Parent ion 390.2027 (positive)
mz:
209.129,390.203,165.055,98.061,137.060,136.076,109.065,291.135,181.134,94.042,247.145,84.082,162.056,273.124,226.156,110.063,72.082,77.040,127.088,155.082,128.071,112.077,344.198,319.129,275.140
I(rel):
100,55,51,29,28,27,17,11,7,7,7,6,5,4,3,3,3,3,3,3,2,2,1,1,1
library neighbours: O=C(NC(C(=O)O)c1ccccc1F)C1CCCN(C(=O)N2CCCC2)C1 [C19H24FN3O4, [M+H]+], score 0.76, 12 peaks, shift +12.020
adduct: [M+H]+
formula: C20H27N3O5
smiles: O=C(NC(C(=O)O)c1ccc(OC)cc1)C1CCCN(C(=O)N2CCCC2)C1
instrument: Bruker timsTOF Pro 2
collision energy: stepped 20/40/60 eV
ccs: 193.7
